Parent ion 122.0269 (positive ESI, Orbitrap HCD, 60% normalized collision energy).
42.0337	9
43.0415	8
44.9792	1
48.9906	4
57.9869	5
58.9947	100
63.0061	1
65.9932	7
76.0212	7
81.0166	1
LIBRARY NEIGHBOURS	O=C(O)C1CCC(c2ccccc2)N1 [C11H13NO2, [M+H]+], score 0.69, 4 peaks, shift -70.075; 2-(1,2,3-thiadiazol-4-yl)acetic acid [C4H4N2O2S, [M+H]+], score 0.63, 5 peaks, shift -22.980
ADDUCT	[M+H]+
FORMULA	C3H7NO2S
FRAGMENTS	58.9947 C2H3S+, 43.0415 C2H5N+, 42.0337 C2H4N+
CLASS	Carboxylic acids and derivatives / Amino acids, peptides, and analogues
NP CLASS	Amino acids and Peptides / Small peptides
GROUPS	carboxylic acid, primary amine, thiol
SMILES	NC(CS)C(=O)O
NAME	L-cysteine
REPORTED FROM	Homo sapiens, Escherichia coli and others
